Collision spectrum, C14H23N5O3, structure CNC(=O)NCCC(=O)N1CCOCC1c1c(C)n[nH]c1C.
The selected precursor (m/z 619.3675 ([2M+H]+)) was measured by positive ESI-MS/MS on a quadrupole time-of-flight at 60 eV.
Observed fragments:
86.0611 47 <C4H8NO+>, 115.0874 39 <C5H11N2O+>, 129.0663 45 <C5H9N2O2+>, 139.0876 40 <C7H11N2O+>, 141.0667 100 <C6H9N2O2+>, 182.1294 43 <C9H16N3O+>, 253.1674 25 <C12H21N4O2+>, 279.1459 39 <C13H19N4O3+>
CCS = 237.0
